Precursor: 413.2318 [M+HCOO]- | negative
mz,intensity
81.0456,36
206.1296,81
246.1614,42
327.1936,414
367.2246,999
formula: C20H28N6O
fragments: 367.2246 C20H27N6O-, 327.1936 C17H23N6O-, 206.1296 C11H16N3O-
smiles: Cn1cc(C(=O)NCc2nnc(C3CC3)n2C2CC2)c(C2CCCCC2)n1
instrument: Bruker timsTOF Pro 2
collision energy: stepped 20/40/60 eV
ccs: 208.7
